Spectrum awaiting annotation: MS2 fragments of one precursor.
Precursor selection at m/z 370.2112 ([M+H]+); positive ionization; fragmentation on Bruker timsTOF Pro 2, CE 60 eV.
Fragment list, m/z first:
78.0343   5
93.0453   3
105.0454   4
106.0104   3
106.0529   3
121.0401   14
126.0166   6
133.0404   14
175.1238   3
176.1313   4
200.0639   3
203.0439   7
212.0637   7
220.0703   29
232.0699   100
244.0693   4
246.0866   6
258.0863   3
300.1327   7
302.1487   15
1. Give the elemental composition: C19H26F3N3O
2. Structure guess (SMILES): CC(C1CC1)N(CC(F)(F)F)C(=O)c1ccc(N2CCCCCC2)nc1
